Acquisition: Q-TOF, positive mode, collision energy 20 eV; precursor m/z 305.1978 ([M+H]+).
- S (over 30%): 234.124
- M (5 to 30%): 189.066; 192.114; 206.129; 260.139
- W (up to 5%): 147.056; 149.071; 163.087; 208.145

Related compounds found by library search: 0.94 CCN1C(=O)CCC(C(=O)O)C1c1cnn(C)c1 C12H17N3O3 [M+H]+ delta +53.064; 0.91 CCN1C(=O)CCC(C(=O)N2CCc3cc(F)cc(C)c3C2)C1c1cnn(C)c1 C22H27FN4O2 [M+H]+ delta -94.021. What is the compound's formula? C16H24N4O2. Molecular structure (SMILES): C=C(C)CNC(=O)C1CCC(=O)N(CC)C1c1cnn(C)c1.
